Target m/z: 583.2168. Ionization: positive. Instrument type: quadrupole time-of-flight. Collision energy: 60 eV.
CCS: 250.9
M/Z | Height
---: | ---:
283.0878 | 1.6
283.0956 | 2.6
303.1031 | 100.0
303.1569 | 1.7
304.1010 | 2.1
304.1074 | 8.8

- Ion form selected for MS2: [2M+Na]+
- Computed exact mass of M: 280.1136
- What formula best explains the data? C13H14F2N4O
- Major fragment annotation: 303.1031 C13H14F2N4NaO+
